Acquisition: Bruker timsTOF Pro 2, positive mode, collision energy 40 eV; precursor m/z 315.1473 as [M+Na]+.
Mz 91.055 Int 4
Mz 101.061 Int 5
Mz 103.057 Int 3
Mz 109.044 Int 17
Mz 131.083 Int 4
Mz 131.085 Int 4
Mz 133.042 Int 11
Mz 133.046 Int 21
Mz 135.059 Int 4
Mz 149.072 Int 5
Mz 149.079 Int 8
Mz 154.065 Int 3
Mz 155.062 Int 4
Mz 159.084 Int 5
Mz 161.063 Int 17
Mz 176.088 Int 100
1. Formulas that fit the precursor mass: C16H21FN2O2 (-2.1 ppm), C13H22F2N2O3 (-6.1 ppm), C13H25ClN2O3 (+9.3 ppm), C12H25N2O4P (+9.9 ppm); 17 CHNOPSFCl formulas within 10 ppm
2. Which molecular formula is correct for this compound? C16H21FN2O2
3. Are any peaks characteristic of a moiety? 109.044 = fluorobenzyl
4. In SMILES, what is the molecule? O=C1CCCC(C(=O)NC(CC)c2ccc(C)c(F)c2)N1
